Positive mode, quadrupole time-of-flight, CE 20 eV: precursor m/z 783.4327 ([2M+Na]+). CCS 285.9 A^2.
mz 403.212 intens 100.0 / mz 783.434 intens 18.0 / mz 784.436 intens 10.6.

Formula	C22H28N4O2
Fragments	403.212 C22H28N4NaO2+
